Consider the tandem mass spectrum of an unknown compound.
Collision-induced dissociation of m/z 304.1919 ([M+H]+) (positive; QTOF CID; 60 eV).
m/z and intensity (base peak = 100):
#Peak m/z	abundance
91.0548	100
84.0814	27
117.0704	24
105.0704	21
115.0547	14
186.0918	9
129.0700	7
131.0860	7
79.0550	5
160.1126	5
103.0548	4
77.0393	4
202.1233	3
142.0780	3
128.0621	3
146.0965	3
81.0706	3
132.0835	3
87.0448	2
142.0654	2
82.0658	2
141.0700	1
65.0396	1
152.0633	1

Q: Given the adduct [M+H]+, what is the neutral mass? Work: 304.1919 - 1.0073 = 303.1846 Da.
Taking C18H25NO3 from the 12 candidates at 10 ppm (+3.9 ppm error, RDBE 7).
Annotated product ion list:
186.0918 C12H12NO+, loss of C6H14O2
131.0860 C10H11+, loss of C8H15NO3
129.0700 C10H9+, loss of C8H17NO3
117.0704 C9H9+, loss of C9H17NO3
115.0547 C9H7+, loss of C9H19NO3
105.0704 C8H9+, loss of C10H17NO3
91.0548 C7H7+, loss of C11H19NO3
84.0814 C5H10N+, loss of C13H16O3; tetrahydropyridinium (piperidine type)
79.0550 C6H7+, loss of C12H19NO3
For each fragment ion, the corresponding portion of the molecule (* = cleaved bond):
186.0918 *C(=O)N1CCCC(*)(c2ccccc2)C1
105.0704 *C(*)(C)c1ccccc1
79.0550 *c1ccccc1
Compound: 2-(1,3-dioxan-2-yl)-1-(3-methyl-3-phenylpiperidin-1-yl)ethan-1-one. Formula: C18H25NO3. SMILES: CC1(c2ccccc2)CCCN(C(=O)CC2OCCCO2)C1.
A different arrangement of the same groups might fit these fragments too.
